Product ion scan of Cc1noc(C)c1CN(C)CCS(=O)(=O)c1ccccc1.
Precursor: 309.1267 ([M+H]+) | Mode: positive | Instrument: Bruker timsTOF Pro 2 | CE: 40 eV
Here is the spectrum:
Mass      height    Annotation
68.0496   99        C4H6N+
78.9851   3         CH3O2S+
110.0605  100       C6H8NO+
157.0327  15        C7H9O2S+
200.0746  18        C9H14NO2S+
